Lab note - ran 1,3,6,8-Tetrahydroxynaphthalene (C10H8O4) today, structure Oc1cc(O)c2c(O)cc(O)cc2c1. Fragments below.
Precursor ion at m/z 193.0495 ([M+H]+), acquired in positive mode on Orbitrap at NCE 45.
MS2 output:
strong (>30%): 119.049 123.044 147.044 [C9H7O2+] 193.050 [C10H9O4+]
medium (5-30%): 137.060 165.055 [C9H9O3+] 175.039 [C10H7O3+]
